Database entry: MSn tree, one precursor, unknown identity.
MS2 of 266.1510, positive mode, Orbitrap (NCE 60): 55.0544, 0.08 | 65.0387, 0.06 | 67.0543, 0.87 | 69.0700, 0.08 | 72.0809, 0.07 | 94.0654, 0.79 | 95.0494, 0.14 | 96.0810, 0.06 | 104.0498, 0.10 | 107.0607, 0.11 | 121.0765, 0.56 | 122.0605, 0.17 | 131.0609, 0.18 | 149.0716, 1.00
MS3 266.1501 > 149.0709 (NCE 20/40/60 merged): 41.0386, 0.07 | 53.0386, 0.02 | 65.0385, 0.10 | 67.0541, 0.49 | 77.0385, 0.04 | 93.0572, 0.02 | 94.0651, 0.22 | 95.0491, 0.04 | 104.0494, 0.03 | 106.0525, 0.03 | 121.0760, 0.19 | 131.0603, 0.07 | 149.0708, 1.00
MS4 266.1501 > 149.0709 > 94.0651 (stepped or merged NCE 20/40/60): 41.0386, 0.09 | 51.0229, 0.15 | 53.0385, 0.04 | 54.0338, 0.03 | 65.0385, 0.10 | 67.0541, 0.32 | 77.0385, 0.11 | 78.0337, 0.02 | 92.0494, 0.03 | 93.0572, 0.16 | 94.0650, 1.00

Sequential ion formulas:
C13H20N3O3+ -(C5H11NO2)-> C8H9N2O+ -(C2HNO)-> C6H8N+
1. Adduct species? [M+H]+
2. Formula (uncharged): C13H19N3O3
3. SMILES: CC(C)c1ncncc1C(=O)NCC(C)(C)C(=O)O
4. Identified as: 2,2-dimethyl-3-{[4-(propan-2-yl)pyrimidin-5-yl]formamido}propanoic acid
